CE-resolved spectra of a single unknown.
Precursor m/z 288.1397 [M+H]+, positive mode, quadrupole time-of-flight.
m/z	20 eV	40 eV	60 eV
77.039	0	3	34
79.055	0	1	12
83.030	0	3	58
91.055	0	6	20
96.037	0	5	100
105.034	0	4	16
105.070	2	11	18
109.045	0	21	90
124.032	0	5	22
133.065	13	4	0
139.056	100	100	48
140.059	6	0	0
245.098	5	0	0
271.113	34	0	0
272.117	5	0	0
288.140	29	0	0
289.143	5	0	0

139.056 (C8H8FO+) is most intense at low collision energy but is overtaken by 96.037 (C6H5F+) at high collision energy.
Question: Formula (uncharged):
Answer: C17H18FNO2
Question: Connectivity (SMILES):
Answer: COc1cccc(CNC2COc3ccccc3C2)c1F
